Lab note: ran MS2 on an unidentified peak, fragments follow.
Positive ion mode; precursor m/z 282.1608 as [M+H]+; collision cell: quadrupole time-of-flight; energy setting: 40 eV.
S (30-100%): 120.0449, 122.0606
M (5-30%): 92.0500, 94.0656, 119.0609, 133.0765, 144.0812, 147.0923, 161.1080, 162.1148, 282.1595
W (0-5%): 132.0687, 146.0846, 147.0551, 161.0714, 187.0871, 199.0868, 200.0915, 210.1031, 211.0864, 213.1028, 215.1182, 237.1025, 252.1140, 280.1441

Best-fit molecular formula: C17H19N3O. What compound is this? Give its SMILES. Cc1ccc(C(=O)N2CCC(C)Nc3ccccc32)cn1.
